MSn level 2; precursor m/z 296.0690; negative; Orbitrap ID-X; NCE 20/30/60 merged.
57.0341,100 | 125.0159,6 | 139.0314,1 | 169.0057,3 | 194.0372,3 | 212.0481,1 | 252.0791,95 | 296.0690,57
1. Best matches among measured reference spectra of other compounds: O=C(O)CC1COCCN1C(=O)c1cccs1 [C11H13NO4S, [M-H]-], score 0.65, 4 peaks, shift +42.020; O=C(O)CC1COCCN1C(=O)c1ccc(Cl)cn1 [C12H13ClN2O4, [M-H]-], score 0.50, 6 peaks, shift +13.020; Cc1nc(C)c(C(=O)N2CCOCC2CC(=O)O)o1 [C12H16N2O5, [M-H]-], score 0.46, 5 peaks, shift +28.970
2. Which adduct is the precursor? [M-H]-
3. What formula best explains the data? C14H16ClNO4
4. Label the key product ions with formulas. 252.0791 C13H15ClNO2-, 125.0159 C7H6Cl-, 57.0341 C3H5O-
5. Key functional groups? carboxylic acid; amide; benzene ring; morpholine; aryl chloride
6. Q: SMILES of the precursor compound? Cc1cccc(C(=O)N2CCOCC2CC(=O)O)c1Cl
